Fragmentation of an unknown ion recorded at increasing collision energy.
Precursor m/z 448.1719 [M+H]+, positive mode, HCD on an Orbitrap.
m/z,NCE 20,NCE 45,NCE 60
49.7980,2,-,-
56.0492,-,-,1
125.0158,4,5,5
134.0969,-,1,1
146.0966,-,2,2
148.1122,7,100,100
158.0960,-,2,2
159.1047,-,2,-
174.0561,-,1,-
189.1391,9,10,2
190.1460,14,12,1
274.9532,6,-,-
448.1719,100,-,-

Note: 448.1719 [C22H30N3O3S2+] is the top peak at low CE, replaced by 148.1122 [C10H14N+] once the energy is high.
Assign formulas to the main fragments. 190.1460 C12H18N2+, 148.1122 C10H14N+. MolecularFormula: C22H29N3O3S2. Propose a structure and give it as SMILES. CCC(=O)N1CCc2sc(S(=O)(=O)N3CCN(c4cc(C)ccc4C)CC3)cc2C1. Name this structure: 1-(2-{[4-(2,5-DIMETHYLPHENYL)PIPERAZIN-1-YL]SULFONYL}-4H,5H,6H,7H-THIENO[3,2-C]PYRIDIN-5-YL)PROPAN-1-ONE.
